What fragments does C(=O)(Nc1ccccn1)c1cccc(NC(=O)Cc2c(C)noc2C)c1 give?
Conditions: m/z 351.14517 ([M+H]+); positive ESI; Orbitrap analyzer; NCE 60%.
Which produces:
96.04411:1.00 = C5H6NO+
110.05975:0.89 = C6H8NO+
68.04924:0.32 = C4H6N+
159.09139:0.27
118.06485:0.26 = C8H8N+
78.03357:0.24 = C5H4N+
146.05974:0.22 = C9H8NO+
43.01778:0.17 = C2H3O+
257.09168:0.16 = C14H13N2O3+
146.02333:0.16 = C8H4NO2+
106.06489:0.13 = C7H8N+
92.04919:0.13 = C6H6N+
